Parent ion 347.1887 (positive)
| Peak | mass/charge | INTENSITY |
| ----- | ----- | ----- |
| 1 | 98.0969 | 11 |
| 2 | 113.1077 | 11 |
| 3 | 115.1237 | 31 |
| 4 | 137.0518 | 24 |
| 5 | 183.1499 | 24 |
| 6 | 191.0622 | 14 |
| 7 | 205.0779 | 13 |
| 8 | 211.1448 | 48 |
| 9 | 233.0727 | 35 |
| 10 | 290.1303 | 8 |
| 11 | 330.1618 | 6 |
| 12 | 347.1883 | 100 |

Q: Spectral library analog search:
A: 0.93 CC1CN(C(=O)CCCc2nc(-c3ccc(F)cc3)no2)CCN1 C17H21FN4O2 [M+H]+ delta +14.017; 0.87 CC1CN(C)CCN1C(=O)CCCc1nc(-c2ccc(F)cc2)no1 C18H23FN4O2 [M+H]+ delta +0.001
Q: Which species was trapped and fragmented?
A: [M+H]+
Q: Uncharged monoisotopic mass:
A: 346.1805
Q: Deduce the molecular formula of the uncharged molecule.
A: C18H23FN4O2
Q: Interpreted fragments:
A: 233.0727 C12H10FN2O2+; 205.0779 C11H10FN2O+; 191.0622 C10H8FN2O+; 183.1499 C10H19N2O+; 137.0518 C7H6FN2+; 115.1237 C6H15N2+; 113.1077 C6H13N2+; 98.0969 C6H12N+
Q: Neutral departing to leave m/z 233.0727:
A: C6H14N2
Q: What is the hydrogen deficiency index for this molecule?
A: 9
Q: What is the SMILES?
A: CC1CN(C(=O)CCCc2nc(-c3ccc(F)cc3)no2)CC(C)N1
Q: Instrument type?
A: Bruker timsTOF Pro 2
Q: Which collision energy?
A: 20/40/60 eV combined
Q: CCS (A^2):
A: 175.3
